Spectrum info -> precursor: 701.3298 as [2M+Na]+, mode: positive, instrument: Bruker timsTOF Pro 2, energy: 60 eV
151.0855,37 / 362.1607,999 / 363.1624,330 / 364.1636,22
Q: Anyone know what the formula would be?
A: C18H21N5O2
Q: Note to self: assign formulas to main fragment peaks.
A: 151.0855 C8H11N2O+
Q: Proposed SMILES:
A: o1nc(CNC(=O)c2cn(C)nc2C(C)C)nc1-c1ccccc1C
Q: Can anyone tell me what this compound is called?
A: 1-methyl-N-{[5-(2-methylphenyl)-1,2,4-oxadiazol-3-yl]methyl}-3-(propan-2-yl)-1H-pyrazole-4-carboxamide
